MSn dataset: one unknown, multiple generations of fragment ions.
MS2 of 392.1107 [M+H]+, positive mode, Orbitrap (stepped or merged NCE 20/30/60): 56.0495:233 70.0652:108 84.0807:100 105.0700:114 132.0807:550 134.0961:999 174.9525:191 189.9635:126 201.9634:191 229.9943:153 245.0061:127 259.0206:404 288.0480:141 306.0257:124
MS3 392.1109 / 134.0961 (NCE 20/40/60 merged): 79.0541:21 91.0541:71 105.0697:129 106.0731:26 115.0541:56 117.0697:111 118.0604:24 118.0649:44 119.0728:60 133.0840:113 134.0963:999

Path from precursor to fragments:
C18H22N3O3S2+, minus C9H10N2O3S2 gives C9H12N+
Q: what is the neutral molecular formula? C18H21N3O3S2. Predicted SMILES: c1(S(=O)(=O)N2CCc3ccccc3C2)ccsc1C(=O)NCC1CNC1.
